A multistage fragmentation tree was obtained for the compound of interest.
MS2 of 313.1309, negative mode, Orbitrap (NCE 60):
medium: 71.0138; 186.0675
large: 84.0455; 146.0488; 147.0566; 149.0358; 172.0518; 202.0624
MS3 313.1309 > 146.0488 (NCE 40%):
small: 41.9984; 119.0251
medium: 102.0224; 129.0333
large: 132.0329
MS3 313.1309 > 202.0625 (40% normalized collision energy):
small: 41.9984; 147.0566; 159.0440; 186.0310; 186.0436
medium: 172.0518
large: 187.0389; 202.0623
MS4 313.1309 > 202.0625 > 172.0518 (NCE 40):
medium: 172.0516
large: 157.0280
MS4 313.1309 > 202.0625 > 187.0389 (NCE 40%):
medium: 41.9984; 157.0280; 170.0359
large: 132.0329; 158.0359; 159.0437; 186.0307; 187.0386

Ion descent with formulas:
C16H17N4O3- -(C8H11N2O2)-> C8H6N2O-
C16H17N4O3- -(C6H9NO)-> C10H8N3O2- -(CH2O)-> C9H6N3O-
C16H17N4O3- -(C6H9NO)-> C10H8N3O2- -(CH3)-> C9H5N3O2-
- How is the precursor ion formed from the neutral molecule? [M-H]-
- Composition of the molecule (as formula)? C16H18N4O3
- Identify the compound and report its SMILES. CCc1nocc1CN(C)C(=O)c1ccc2[nH]c(=O)n(C)c2c1
